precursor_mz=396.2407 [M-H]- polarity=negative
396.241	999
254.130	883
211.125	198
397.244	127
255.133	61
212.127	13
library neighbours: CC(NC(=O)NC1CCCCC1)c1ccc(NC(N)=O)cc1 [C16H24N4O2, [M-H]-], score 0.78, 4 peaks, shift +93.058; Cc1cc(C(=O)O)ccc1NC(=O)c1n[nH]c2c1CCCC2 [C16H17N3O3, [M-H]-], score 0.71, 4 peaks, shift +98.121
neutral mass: 397.2478
formula: C22H31N5O2
fragments: 254.130 C15H16N3O-; 211.125 C14H15N2-
rdbe: 10
name: N-[(1H-1,3-benzodiazol-2-yl)(cyclohexyl)methyl]-3-[(3R)-3-hydroxypyrrolidin-1-yl]azetidine-1-carboxamide
smiles: O=C(NC(c1nc2ccccc2[nH]1)C1CCCCC1)N1CC(N2CCC(O)C2)C1
instrument: Bruker timsTOF Pro 2
collision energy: 20 eV
ccs: 200.1
